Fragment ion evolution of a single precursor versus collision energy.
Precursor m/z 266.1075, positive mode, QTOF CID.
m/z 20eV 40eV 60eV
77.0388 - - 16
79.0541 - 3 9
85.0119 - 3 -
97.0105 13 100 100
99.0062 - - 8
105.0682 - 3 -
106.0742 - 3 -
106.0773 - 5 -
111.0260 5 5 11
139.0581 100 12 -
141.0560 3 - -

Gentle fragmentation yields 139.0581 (C8H11S+) as the main ion, while stronger fragmentation makes 97.0105 (C5H5S+) the main ion.
{"adduct": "[M+H]+", "formula": "C11H15N5OS", "smiles": "c1csc(C(NC(=O)Cn2cnnn2)C(C)C)c1"}
